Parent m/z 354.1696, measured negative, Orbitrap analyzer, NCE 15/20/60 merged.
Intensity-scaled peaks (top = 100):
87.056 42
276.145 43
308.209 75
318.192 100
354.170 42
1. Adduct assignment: [M+Cl]-
2. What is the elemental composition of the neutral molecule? C16H25N5O2
3. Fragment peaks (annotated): 318.192 C16H24N5O2-, 276.145 C13H18N5O2-
4. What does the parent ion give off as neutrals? ClH (hydrogen chloride) to 318.192
5. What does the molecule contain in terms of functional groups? imidazole; pyrimidine
6. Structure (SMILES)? CC(C)n1c(NC2CCCCC2)nc2c1c(=O)n(C)c(=O)n2C
